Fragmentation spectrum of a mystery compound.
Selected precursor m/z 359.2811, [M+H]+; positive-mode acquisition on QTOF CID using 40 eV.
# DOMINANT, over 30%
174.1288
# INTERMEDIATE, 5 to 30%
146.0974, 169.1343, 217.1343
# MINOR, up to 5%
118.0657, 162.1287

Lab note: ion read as [M+H]+, so M = 359.2811 - 1.0073 = 358.2738 Da.
Formula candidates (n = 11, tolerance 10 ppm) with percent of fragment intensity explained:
C21H34N4O +1.6 ppm, 100%
C18H35FN4O2 -1.6 ppm, 5%
C11H32F2N10O +2.7 ppm, 17%
C19H39N2O2P -3.0 ppm, 5%
C20H39ClN2O -3.5 ppm, 5%
In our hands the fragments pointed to C21H34N4O: +1.6 ppm, RDBE 7.
Reading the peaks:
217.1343 C13H17N2O+, loss of C8H18N2
174.1288 C12H16N+, loss of C9H19N3O
169.1343 C9H17N2O+, loss of C12H18N2
162.1287 C11H16N+, loss of C10H19N3O
146.0974 C10H12N+, loss of C11H23N3O
Explained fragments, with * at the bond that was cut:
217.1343 *C(=O)NCc1ccccc1N1CCCCC1
174.1288 *Cc1ccccc1N1CCCCC1
169.1343 *C(=O)N1CCC(CN(C)CC)C1
162.1287 *c1ccccc1N1CCCCC1
Solution: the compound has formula C21H34N4O and SMILES CCN(C)CC1CCN(C(=O)NCc2ccccc2N2CCCCC2)C1.
Caveat: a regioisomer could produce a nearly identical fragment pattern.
